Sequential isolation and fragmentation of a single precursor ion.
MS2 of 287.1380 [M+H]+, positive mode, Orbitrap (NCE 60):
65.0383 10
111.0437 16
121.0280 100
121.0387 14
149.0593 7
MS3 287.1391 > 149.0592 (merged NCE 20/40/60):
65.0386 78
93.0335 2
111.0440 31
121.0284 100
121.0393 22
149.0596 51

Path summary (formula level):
C16H19N2O3+ -(C7H10N2O)-> C9H9O2+
formula	C16H18N2O3
smiles	CCOc1ccc(C(=O)Nc2c(C)ccn(C)c2=O)cc1
